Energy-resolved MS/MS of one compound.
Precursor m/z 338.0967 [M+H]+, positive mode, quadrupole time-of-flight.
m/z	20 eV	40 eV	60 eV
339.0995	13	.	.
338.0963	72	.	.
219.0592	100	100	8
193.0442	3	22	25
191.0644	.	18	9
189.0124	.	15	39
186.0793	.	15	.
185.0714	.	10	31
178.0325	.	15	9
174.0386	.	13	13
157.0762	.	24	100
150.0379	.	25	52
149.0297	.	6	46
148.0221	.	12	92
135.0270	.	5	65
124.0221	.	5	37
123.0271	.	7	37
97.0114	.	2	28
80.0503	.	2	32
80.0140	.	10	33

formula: C18H15N3O2S
name: 3-{2-[3-(5-methylthiophen-2-yl)-6-oxo-1,6-dihydropyridazin-1-yl]ethoxy}benzonitrile
smiles: Cc1ccc(-c2ccc(=O)n(CCOc3cccc(C#N)c3)n2)s1
